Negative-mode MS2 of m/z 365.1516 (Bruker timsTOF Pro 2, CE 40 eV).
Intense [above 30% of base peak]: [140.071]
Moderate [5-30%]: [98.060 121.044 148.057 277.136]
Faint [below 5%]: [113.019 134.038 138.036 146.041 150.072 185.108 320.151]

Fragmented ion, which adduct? [M+HCOO]-. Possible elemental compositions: C17H21FN2O3 (-0.7 ppm), C9H23ClF2N6O2 (-1.6 ppm), C9H22F2N4O6 (+8.3 ppm); 35 CHNOPSFCl formulas within 10 ppm. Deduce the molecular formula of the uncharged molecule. C17H21FN2O3. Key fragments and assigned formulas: 277.136 C15H18FN2O2-, 150.072 C9H9FN-, 148.057 C9H7FN-, 146.041 C9H5FN-, 140.071 C7H10NO2-, 121.044 C8H6F-, 98.060 C5H8NO-. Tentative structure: CC(=O)N1CCCC(O)(C(=O)N2CCc3cc(F)ccc3C2)C1.
